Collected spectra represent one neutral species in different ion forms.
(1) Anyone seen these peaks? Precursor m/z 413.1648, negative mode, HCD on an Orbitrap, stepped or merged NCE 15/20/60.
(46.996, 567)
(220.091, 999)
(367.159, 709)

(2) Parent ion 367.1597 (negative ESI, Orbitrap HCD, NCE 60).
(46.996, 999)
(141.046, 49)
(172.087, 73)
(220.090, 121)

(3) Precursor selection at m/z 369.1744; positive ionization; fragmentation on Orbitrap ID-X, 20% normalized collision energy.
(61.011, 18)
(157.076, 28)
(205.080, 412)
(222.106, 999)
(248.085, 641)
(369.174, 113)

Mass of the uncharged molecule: 368.1666 from 413.1648 as [M+HCOO]-; 368.1670 from 367.1597 as [M-H]-; 368.1671 from 369.1744 as [M+H]+.
- State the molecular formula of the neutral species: C20H24N4OS
- Identify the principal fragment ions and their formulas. from the [M+H]+ precursor, 248.085 C12H14N3OS+; 222.106 C11H16N3S+; 205.080 C11H13N2S+
- Identify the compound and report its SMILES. CSCCC(NC(=O)NCCc1ccccc1)c1nc2ccccc2[nH]1
